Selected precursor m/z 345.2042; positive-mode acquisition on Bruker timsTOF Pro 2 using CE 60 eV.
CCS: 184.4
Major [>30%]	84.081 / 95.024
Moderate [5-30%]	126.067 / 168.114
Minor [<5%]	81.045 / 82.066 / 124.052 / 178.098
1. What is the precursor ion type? [M+H]+
2. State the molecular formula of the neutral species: C17H24N6O2
3. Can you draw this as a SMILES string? CC(C)N(C)c1cnn(C2CCCN(C(=O)c3cc[nH]n3)C2)c(=O)c1
